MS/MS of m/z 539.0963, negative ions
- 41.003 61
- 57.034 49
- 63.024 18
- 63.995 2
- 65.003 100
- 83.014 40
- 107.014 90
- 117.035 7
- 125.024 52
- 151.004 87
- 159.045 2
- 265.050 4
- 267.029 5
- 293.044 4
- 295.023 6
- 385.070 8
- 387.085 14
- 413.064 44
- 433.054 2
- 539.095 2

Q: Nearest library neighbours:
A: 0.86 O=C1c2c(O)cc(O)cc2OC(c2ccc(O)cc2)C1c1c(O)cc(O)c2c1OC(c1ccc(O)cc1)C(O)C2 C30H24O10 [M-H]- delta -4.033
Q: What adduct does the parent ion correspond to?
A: [M-H]-
Q: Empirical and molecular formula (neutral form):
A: C30H20O10
Q: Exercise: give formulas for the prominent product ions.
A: 413.064 C24H13O7-; 151.004 C7H3O4-; 125.024 C6H5O3-; 107.014 C6H3O2-; 41.003 C2HO-
Q: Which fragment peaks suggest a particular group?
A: 151.004 = flavonoid A-ring RDA ion (1,3A-)
Q: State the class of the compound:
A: Phenylpropanoids and polyketides > Flavonoids > Biflavonoids and polyflavonoids
Q: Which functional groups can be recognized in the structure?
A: ketone, phenol, benzene ring
Q: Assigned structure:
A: c1(-c2cc(=O)c3c(O)cc(O)c(C4C(=O)c5c(O)cc(O)cc5OC4c4ccc(O)cc4)c3o2)ccc(O)cc1
Q: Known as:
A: Volkensiflavone
Q: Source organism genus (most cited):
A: Garcinia
Q: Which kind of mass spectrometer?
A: Orbitrap ID-X, MSn scans merged into one pseudo-MS2
Q: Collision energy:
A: stepped or merged NCE 20/30/40/60
